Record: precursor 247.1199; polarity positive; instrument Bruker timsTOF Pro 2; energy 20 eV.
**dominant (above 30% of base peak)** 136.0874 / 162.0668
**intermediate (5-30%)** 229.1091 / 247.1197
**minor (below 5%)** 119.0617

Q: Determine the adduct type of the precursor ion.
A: [M+H]+
Q: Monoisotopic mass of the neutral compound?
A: 246.1117
Q: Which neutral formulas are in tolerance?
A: C9H15FN4O3 (-0.8 ppm), C11H19ClN2O2 (-3.6 ppm), C12H14N4O2 (+3.9 ppm); 12 CHNOPSFCl formulas within 10 ppm
Q: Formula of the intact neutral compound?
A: C12H14N4O2
Q: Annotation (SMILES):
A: C(=O)(NCC#CCO)Nc1ccc(C2CC2)nn1
